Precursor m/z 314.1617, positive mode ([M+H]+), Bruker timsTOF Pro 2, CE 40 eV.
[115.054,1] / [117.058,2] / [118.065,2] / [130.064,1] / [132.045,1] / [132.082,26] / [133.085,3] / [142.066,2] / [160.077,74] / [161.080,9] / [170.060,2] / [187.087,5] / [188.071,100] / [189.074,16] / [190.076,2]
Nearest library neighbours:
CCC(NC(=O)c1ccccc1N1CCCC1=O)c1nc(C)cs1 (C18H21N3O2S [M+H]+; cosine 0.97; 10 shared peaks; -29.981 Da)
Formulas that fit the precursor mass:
C13H28FNO2S2 (-0.4 ppm), C16H19N5O2 (+1.8 ppm), C8H24ClN9S (-6.3 ppm); 28 CHNOPSFCl formulas within 10 ppm
MolecularFormula:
C16H19N5O2
Which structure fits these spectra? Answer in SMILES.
Cc1nnc(C(C)NC(=O)c2ccccc2N2CCCC2=O)[nH]1
